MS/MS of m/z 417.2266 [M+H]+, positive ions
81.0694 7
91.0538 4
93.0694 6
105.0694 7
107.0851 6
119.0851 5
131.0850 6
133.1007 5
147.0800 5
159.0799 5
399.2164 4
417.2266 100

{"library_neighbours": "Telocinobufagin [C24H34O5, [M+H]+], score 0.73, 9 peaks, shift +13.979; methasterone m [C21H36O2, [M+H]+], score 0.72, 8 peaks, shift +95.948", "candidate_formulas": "C18H33FN6S2 (+0.3 ppm), C14H30F2N6O6 (-0.4 ppm), C24H32O6 (-1.4 ppm), C20H28F4N4O (-1.4 ppm), C16H35F2N4O2PS (+1.6 ppm); 50 CHNOPSFCl formulas within 5 ppm", "formula": "C24H32O6", "fragments": "147.0800 C10H11O+, 133.1007 C10H13+, 131.0850 C10H11+, 119.0851 C9H11+, 107.0851 C8H11+, 105.0694 C8H9+, 93.0694 C7H9+, 81.0694 C6H9+", "rdbe": "9", "class": "Lipids and lipid-like molecules > Steroids and steroid derivatives", "smiles": "CC12CCC(O)CC1CCC1C2C(=O)C(O)C2(C)C(c3ccc(=O)oc3)CCC12O", "reported_from": "Bufo gargarizans, Bufo bufo", "instrument": "Orbitrap ID-X", "collision_energy": "stepped or merged NCE 20/60"}
